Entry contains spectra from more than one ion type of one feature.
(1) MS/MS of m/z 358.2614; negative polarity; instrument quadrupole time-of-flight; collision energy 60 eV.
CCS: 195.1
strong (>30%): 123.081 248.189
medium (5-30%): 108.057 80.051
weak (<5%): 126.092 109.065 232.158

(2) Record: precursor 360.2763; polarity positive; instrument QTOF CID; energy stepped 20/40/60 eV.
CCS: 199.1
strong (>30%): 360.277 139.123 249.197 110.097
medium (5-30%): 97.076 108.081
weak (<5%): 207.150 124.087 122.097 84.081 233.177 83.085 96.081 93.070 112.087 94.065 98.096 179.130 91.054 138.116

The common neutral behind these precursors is 359.2687 from 358.2614 as [M-H]-; 359.2690 from 360.2763 as [M+H]+.
1. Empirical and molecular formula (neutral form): C20H33N5O
2. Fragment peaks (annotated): from the [M+H]+ precursor, 249.197 C15H25N2O+; 207.150 C12H19N2O+; 139.123 C8H15N2+; 110.097 C7H12N+; 108.081 C7H10N+
3. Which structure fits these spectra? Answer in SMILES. CC(C)c1nc(CN2C3CCCC2CN(C(=O)CCC2(C)CC2)C3)n[nH]1
